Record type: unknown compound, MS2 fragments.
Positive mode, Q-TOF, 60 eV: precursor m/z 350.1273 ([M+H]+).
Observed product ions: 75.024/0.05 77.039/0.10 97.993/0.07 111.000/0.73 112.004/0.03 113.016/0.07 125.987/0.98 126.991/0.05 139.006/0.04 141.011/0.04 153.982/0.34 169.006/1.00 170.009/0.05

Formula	C17H20ClN3O3
Smiles	COc1ccc(Cl)cc1C(=O)NC1CCC(Cc2nnc(C)o2)C1
